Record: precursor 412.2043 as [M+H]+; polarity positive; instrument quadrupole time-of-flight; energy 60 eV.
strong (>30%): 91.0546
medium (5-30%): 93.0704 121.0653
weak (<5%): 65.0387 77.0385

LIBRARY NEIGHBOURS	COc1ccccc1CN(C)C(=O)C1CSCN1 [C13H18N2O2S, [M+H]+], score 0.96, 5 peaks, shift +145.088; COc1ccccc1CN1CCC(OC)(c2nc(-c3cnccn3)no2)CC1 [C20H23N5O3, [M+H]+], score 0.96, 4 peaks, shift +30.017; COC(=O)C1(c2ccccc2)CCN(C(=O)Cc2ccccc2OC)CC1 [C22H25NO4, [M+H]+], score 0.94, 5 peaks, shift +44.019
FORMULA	C23H26FN3O3
PRECURSOR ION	C23H27FN3O3+
GROUPS	methoxy, tertiary amine, benzene ring, aryl fluoride
NAME	{[3-(3-fluoro-4-methylphenyl)-1,2,4-oxadiazol-5-yl]methyl}[(2-methoxyphenyl)methyl][(oxolan-2-yl)methyl]amine
SMILES	c1cc(-c2noc(CN(Cc3ccccc3OC)CC3CCCO3)n2)cc(F)c1C
